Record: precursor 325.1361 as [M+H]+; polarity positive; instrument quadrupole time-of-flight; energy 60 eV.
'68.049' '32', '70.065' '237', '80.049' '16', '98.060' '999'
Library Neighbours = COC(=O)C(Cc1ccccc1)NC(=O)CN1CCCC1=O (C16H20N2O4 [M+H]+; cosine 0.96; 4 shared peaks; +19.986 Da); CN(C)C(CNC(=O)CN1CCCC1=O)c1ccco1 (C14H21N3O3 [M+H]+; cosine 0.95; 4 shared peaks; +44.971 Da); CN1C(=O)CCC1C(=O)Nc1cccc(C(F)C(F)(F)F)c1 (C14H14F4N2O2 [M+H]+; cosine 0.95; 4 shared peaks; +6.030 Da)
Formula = C16H18F2N2O3
Diagnostic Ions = 70.065 = pyrrolinium (proline/pyrrolidine immonium)
Groups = amide; lactam; benzene ring; morpholine; aryl fluoride
Smiles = CN1C(=O)CCC1C(=O)N1CCOC(c2ccc(F)c(F)c2)C1
